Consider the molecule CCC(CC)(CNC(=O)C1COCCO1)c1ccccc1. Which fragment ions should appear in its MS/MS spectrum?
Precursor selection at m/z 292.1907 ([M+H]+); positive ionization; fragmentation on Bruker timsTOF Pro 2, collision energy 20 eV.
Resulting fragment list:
292.192 (I=100) C17H26NO3+ | 132.066 (I=47) C5H10NO3+ | 105.071 (I=33) | 91.055 (I=30) | 119.086 (I=27) C9H11+ | 87.045 (I=11) C4H7O2+ | 214.144 (I=5) C11H20NO3+ | 161.133 (I=4) C12H17+ | 178.160 (I=2) C12H20N+
Ion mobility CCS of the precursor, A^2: 167.9
